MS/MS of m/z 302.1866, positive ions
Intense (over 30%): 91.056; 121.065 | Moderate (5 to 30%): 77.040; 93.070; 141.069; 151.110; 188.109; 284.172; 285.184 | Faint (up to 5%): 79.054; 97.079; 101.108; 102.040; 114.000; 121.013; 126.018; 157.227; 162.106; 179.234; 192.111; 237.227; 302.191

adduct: [M+H]+
formula: C17H23N3O2
fragments: 188.109 C12H14NO+, 121.065 C8H9O+, 93.070 C7H9+, 91.056 C7H7+, 77.040 C6H5+
groups: alcohol, secondary amine, benzene ring, pyrazole
smiles: Cc1c(C2OCCC2NCc2ccc(CO)cc2)cnn1C
name: [4-({[(2R,3S)-2-(1,5-dimethyl-1H-pyrazol-4-yl)oxolan-3-yl]amino}methyl)phenyl]methanol
instrument: Bruker timsTOF Pro 2
collision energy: 20/40/60 eV combined
ccs: 197.1
